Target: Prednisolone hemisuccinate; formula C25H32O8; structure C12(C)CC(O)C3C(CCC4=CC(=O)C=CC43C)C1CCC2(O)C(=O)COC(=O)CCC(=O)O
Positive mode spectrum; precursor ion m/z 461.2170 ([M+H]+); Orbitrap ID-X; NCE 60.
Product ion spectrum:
mz height
147.080 100
101.023 64
121.064 63
171.080 53
73.028 29
55.018 28
119.085 22
173.096 20
91.054 19
93.069 19
223.112 17
201.054 16
